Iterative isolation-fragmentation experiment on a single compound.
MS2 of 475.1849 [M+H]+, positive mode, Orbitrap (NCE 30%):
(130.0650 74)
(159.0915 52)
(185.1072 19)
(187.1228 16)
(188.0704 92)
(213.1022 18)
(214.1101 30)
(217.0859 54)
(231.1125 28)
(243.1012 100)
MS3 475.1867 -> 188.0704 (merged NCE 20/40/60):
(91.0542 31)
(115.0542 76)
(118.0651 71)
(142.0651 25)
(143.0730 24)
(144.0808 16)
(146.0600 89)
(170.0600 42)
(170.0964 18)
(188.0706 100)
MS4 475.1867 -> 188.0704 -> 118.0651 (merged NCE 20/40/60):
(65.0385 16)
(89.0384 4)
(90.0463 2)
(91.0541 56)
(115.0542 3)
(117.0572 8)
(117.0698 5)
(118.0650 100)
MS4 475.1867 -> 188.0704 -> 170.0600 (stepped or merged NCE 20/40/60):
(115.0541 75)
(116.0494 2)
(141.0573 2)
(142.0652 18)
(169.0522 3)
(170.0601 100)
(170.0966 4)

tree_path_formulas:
C27H27N2O6+ -(C16H17NO4)-> C11H10NO2+ -(C3H2O2)-> C8H8N+
C27H27N2O6+ -(C16H17NO4)-> C11H10NO2+ -(H2O)-> C11H8NO+
FORMULA	C27H26N2O6
SMILES	Cc1cc(OC(C)C(=O)NC(Cc2c[nH]c3ccccc23)C(=O)O)c2c3c(c(=O)oc2c1)CCC3
NAME	EiM07-17202
